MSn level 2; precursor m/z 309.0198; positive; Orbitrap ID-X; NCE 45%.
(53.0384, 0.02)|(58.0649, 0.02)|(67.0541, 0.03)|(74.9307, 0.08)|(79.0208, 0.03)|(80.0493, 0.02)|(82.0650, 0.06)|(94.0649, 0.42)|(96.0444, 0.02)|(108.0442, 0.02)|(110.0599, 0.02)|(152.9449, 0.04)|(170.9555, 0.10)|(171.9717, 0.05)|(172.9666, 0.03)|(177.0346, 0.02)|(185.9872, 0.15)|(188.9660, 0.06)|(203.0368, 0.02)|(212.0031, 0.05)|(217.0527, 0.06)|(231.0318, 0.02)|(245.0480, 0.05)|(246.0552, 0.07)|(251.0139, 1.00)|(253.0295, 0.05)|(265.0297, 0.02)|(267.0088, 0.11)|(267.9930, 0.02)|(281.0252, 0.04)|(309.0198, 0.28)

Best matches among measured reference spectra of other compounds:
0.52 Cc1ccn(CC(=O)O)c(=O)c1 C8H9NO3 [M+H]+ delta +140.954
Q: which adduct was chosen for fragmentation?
[M+H]+
What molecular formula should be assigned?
C14H10Cl2N2O2
Losses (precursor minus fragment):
CO (carbon monoxide) to 281.0252
Double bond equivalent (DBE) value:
10
2D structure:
Cc1cc(=O)oc2c1c(C)nn2-c1cc(Cl)ccc1Cl
